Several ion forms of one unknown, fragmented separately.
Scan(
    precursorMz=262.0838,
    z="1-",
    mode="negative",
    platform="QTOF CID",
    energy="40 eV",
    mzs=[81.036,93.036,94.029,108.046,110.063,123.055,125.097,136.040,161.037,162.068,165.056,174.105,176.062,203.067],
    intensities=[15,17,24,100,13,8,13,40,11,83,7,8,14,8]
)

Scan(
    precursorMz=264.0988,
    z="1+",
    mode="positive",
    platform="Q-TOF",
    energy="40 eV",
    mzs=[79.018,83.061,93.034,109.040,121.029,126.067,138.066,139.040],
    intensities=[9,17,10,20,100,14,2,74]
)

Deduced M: 263.0911 from 262.0838 as [M-H]-; 263.0915 from 264.0988 as [M+H]+.
Question: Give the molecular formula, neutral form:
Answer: C12H13N3O4
Question: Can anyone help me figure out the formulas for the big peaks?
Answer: from the [M-H]- precursor, 136.040 C7H6NO2-; 108.046 C6H6NO-; 94.029 C5H4NO-; 93.036 C6H5O-; 81.036 C5H5O-
Question: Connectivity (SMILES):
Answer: Cc1oc(CNC(=O)c2ccnn2C)cc1C(=O)O
